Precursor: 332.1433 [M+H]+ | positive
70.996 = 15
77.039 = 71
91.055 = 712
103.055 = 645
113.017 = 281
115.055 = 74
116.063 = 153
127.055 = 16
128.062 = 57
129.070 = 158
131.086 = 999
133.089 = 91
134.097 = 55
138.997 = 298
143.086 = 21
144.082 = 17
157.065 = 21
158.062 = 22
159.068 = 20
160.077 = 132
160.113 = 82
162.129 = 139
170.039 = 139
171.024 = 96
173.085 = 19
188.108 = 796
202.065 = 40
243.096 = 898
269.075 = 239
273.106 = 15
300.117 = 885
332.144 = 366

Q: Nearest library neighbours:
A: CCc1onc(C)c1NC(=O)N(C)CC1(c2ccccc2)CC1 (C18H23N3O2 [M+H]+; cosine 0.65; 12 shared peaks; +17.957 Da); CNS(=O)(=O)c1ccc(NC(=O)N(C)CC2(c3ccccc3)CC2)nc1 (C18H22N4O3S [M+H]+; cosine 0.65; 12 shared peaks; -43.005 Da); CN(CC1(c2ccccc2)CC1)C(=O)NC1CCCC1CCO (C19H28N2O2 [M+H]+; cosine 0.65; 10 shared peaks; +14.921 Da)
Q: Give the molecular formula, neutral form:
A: C17H21N3O2S
Q: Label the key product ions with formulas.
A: 300.117 C16H18N3OS+; 188.108 C12H14NO+; 131.086 C10H11+
Q: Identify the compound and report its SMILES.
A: COCc1csc(NC(=O)N(C)CC2(c3ccccc3)CC2)n1
Q: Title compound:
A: 1-[4-(methoxymethyl)-1,3-thiazol-2-yl]-3-methyl-3-[(1-phenylcyclopropyl)methyl]urea
Q: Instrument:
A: Bruker timsTOF Pro 2
Q: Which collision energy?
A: 20/40/60 eV combined
Q: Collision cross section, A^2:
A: 173.8
